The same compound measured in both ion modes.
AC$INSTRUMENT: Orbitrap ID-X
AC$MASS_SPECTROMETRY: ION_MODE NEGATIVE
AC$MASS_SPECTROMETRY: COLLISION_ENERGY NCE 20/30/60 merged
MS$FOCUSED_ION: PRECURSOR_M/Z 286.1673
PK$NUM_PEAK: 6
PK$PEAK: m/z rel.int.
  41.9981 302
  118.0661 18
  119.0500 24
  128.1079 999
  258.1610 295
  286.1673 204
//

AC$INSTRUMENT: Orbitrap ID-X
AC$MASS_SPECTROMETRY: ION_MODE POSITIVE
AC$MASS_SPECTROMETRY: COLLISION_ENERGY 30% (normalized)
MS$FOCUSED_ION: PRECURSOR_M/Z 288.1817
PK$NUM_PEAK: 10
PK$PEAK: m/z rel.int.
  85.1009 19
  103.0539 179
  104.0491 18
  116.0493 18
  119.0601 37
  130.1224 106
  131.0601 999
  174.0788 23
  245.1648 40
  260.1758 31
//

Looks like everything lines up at 287.1746 from 286.1673 as [M-H]-; 287.1744 from 288.1817 as [M+H]+ neutral.
- What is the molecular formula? C15H21N5O
- What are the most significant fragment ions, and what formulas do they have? from the [M-H]- precursor, 128.1079 C7H14NO-, 41.9981 CNO-
- Suggested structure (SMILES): CCCC(C)CC(=O)NCc1ccc(-c2nn[nH]n2)cc1
